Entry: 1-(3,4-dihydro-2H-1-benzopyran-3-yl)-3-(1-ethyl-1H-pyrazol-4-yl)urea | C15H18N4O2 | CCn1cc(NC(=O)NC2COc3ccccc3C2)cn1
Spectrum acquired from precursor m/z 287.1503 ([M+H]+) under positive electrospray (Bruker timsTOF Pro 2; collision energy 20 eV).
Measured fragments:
    105.0704:0.029 C8H9+
    110.0352:0.034 C4H4N3O+
    112.0873:0.034 C5H10N3+
    133.0655:0.389 C9H9O+
    138.0668:0.903 C6H8N3O+
    150.0921:0.288 C9H12NO+
    287.1506:1.000 C15H19N4O2+
